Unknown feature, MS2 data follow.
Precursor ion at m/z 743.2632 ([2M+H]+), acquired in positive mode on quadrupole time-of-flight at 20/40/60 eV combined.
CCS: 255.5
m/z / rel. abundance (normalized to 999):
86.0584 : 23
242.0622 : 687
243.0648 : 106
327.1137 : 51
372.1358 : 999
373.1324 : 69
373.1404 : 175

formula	C19H18FN3O4
smiles	NC(=O)C1CN(C(=O)c2cccc(NC(=O)c3ccc(F)cc3)c2)CCO1
